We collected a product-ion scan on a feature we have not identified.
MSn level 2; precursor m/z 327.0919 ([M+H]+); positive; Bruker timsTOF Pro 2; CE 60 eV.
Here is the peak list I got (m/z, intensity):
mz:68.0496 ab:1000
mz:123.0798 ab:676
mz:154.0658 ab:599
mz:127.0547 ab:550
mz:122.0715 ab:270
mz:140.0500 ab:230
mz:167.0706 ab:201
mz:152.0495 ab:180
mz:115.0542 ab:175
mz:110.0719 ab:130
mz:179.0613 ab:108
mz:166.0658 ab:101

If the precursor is [M+H]+, then M = 327.0919 - 1.0073 = 326.0846 Da.
Filtering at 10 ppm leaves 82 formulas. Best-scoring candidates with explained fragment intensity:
C13H15FN4O3S -0.8 ppm, 97%
C14H19N2O3PS -2.4 ppm, 97%
C16H14N4O2S +2.7 ppm, 100%
C14H16FN2O4P +4.5 ppm, 97%
C16H14N4O2S accounts for the largest share of fragment intensity and is selected (+2.7 ppm, RDBE 12).
With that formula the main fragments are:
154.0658 C11H8N+, loss of C5H7N3O2S
152.0495 C11H6N+, loss of C5H9N3O2S
140.0500 C10H6N+, loss of C6H9N3O2S
127.0547 C10H7+, loss of C6H8N4O2S
122.0715 C6H8N3+, loss of C10H7NO2S
110.0719 C5H8N3+, loss of C11H7NO2S
Substructure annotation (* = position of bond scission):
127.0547 *c1cccc2cccc(*)c12
122.0715 *Cc1nc(C2CC2)n[nH]1
110.0719 *c1nc(C2CC2)n[nH]1
Assigned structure O=S1(=O)c2cccc3cccc(c23)N1Cc1nc(C2CC2)n[nH]1; molecular formula C16H14N4O2S.
